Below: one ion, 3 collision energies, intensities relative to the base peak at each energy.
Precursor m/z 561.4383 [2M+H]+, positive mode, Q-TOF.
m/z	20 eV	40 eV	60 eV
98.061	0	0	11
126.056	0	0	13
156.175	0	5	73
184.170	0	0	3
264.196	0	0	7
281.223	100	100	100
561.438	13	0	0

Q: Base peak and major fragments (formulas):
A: 281.223 C16H29N2O2+; 156.175 C10H22N+; 126.056 C6H8NO2+; 98.061 C5H8NO+
Q: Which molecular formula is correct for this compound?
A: C16H28N2O2
Q: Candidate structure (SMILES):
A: CCC1(CC)CCCN(C(=O)C2CCNC(=O)C2)CC1
